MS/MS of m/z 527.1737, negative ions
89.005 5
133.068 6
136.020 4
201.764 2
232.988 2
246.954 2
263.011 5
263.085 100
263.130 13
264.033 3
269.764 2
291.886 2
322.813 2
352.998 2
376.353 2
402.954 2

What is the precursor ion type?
[2M-H]-
Anyone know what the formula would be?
C13H13FN2O3
Double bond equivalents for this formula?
8
Identify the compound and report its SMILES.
n1(C2CCOCC2)ncc2c(O)ccc(F)c2c1=O
Which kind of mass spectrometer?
Bruker timsTOF Pro 2
Which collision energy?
stepped 20/40/60 eV
CCS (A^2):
221.0
